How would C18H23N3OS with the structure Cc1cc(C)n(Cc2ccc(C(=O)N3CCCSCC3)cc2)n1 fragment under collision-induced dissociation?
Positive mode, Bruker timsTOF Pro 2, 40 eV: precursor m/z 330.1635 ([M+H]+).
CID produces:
91.055:100[C7H7+] 102.038:13[C4H8NS+] 105.070:12 107.061:17[C6H7N2+] 115.046:20[C5H9NS+] 116.053:22[C5H10NS+] 117.070:15 118.042:12 119.049:10[C8H7O+] 146.097:11[C10H12N+] 156.081:12[C11H10N+] 178.069:12[C10H12NS+] 185.108:25[C12H13N2+] 206.100:20[C12H16NS+] 213.103:12[C13H13N2O+] 234.095:10[C13H16NOS+]
Collision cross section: 188.1
